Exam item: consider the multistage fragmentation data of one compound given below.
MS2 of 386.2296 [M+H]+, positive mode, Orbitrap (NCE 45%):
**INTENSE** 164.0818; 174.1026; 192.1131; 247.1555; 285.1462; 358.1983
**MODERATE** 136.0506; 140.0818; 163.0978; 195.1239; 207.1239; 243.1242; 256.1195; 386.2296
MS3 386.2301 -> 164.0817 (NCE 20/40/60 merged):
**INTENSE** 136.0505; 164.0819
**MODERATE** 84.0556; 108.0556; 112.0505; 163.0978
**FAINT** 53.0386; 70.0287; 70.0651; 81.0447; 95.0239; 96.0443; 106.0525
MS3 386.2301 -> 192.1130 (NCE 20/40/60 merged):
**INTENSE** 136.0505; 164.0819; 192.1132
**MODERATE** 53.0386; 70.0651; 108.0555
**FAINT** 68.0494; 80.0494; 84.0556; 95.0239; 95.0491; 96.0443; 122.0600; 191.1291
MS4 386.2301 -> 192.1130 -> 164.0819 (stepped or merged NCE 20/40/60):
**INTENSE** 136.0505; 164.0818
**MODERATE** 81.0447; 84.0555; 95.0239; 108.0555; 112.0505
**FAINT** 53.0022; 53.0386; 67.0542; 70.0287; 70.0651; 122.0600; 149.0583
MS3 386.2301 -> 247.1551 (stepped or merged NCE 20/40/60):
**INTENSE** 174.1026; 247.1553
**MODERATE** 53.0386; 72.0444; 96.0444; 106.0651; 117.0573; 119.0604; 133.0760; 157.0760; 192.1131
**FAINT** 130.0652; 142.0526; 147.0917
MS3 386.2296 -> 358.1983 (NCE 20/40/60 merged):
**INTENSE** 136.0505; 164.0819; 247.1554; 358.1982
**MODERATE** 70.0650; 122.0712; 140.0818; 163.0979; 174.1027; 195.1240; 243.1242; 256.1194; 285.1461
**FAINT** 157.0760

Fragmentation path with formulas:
C19H28N7O2+ -(C11H18N4O)-> C8H10N3O+
C19H28N7O2+ -(C9H14N4O)-> C10H14N3O+ -(C2H4)-> C8H10N3O+
C19H28N7O2+ -(C6H9N3O)-> C13H19N4O+
C19H28N7O2+ -(C2H4)-> C17H24N7O2+
Q: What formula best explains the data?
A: C19H27N7O2
Q: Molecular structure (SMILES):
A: CCOc1ccnc(NC2CCN(c3nc(C(=O)N(C)C)nc(C)c3C)C2)n1
